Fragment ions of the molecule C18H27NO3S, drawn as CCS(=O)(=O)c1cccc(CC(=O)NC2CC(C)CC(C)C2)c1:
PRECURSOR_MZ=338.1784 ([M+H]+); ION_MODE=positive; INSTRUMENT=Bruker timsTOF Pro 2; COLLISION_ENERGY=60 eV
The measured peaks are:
**LARGE, over 30%** 183.048 155.017 118.042 90.047
**MEDIUM, 5 to 30%** 185.046 165.001 133.053 109.012 107.050 105.058 104.050 89.039 79.054 77.039 69.070 65.039
**SMALL, up to 5%** 157.013 138.014 137.007 78.046
